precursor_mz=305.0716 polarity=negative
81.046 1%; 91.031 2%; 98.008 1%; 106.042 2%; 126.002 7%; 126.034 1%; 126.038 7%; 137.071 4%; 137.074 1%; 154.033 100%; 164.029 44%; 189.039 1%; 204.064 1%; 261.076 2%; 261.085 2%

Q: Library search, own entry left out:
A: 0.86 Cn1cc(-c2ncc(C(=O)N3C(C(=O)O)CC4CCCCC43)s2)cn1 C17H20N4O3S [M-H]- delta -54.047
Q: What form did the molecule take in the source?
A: [M-H]-
Q: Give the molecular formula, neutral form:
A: C13H14N4O3S
Q: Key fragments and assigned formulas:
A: 164.029 C7H6N3S-
Q: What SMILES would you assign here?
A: Cn1cc(-c2ncc(C(=O)N3CCCC3C(=O)O)s2)cn1
Q: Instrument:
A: Bruker timsTOF Pro 2
Q: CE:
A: 40 eV
Q: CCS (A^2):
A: 178.5
